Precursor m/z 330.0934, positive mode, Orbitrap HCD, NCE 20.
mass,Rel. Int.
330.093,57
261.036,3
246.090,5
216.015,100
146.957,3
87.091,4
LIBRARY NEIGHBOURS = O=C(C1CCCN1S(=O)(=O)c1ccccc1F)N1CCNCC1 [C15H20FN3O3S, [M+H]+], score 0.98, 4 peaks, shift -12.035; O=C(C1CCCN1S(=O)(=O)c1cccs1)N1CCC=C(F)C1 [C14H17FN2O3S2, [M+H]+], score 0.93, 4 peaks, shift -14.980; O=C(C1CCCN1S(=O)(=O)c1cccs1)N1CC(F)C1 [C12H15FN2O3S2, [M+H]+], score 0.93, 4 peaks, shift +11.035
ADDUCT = [M+H]+
NEUTRAL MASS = 329.0868
FORMULA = C13H19N3O3S2
PRECURSOR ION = C13H20N3O3S2+
FRAGMENTS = 261.036 C9H13N2O3S2+; 246.090 C9H16N3O3S+; 216.015 C8H10NO2S2+; 146.957 C4H3O2S2+; 87.091 C4H11N2+
SMILES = O=C(C1CCCN1S(=O)(=O)c1cccs1)N1CCNCC1
